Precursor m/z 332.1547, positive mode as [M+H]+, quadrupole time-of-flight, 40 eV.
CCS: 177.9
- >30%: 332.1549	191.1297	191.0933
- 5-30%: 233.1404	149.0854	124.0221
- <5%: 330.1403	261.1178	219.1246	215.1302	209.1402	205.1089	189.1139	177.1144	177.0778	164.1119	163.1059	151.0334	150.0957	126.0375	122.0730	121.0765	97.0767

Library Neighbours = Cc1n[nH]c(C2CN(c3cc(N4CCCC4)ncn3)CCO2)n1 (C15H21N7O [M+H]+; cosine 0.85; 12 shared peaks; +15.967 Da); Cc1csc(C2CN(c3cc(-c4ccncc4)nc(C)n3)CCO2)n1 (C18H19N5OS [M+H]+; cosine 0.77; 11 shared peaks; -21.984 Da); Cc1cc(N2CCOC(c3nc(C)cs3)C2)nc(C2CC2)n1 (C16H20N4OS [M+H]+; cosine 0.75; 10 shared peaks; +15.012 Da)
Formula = C16H21N5OS
Fragments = 233.1404 C12H17N4O+; 191.1297 C10H15N4+; 191.0933 C9H11N4O+; 177.1144 C9H13N4+; 124.0221 C6H6NS+
Groups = morpholine, pyrrolidine, thiazole, pyrimidine
Smiles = Cc1csc(C2CN(c3cc(N4CCCC4)ncn3)CCO2)n1
